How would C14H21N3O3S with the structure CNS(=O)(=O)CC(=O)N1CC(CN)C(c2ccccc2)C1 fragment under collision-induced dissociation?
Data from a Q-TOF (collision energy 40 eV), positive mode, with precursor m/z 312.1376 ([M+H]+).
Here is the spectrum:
91.055 74
117.070 51
129.070 100
131.086 95
143.083 57
146.097 72
158.096 45
160.113 90
Ion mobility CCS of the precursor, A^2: 170.8
